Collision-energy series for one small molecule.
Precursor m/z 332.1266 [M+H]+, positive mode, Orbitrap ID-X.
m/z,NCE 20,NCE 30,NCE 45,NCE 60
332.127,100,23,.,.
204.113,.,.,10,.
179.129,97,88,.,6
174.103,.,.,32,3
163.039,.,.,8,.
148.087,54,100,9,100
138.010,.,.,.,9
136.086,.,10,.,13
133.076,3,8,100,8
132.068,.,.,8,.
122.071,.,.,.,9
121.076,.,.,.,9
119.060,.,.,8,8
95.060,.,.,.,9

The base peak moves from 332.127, C16H19ClN5O+, at the lowest energy to 148.087, C8H10N3+, at the highest.
{"fragments": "179.129 C9H15N4+, 174.103 C10H12N3+, 148.087 C8H10N3+, 136.086 C7H10N3+, 133.076 C8H9N2+", "formula": "C16H18ClN5O", "smiles": "Cc1ccc(N2CC(N(C)C(=O)Nc3ccccc3Cl)C2)nn1"}
